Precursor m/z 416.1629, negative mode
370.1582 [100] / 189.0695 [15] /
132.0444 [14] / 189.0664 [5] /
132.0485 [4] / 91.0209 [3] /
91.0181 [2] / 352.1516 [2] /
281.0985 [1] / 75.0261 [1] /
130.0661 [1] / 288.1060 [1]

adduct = [M+HCOO]-
candidate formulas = C20H22FN3O3 (+0.5 ppm), C13H22FN9OS (-1.4 ppm), C23H21N3O2 (+3.6 ppm); 71 CHNOPSFCl formulas within 10 ppm
formula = C20H22FN3O3
fragments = 370.1582 C20H21FN3O3-, 189.0664 C10H9N2O2-, 132.0444 C8H6NO-
name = 3-fluoro-N-[2-methyl-5-(methylcarbamoyl)phenyl]-4-(morpholin-4-yl)benzamide
smiles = CNC(=O)c1ccc(C)c(NC(=O)c2ccc(N3CCOCC3)c(F)c2)c1
instrument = Bruker timsTOF Pro 2
collision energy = stepped 20/40/60 eV
ccs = 207.9
